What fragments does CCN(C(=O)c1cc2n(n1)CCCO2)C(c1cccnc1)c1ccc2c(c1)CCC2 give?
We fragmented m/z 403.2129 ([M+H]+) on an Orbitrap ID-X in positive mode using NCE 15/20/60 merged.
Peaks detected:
98.0838 5
180.0807 38 C13H10N+
193.0887 3 C14H11N+
206.0966 7 C15H12N+
207.1044 4 C15H13N+
208.1121 100 C15H14N+
